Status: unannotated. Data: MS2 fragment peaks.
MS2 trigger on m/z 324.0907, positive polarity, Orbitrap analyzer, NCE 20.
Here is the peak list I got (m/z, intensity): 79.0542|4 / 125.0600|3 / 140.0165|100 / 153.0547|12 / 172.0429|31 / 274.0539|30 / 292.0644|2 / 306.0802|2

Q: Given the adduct [M+H]+, what is the neutral mass? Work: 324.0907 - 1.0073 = 323.0834 Da.
At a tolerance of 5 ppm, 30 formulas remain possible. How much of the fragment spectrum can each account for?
C12H18FNO6S -1.4 ppm, 81%
C16H13N5OS -2.0 ppm, 56%
C15H17NO5S +2.1 ppm, 100%
C13H19F2NO2S2 +2.8 ppm, 100%
C10H18ClN5O3S +4.8 ppm, 81%
Parsimony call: C15H17NO5S (+2.1 ppm, RDBE 8) beats C13H19F2NO2S2, which covers the fragments equally but needs more heteroatom kinds.
Fragment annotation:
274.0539 C14H12NO3S+, loss of CH6O2
172.0429 C7H10NO2S+, loss of C8H8O3
153.0547 C8H9O3+, loss of C7H9NO2S
140.0165 C6H6NOS+, loss of C9H12O4
79.0542 C6H7+, loss of C9H11NO5S
Spectrum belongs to 6-{[3-(methoxycarbonyl)-5-methylthiophen-2-yl]carbamoyl}cyclohex-3-ene-1-carboxylic acid (C15H17NO5S); structure given as COC(=O)c1cc(C)sc1NC(=O)C1CC=CCC1C(=O)O.
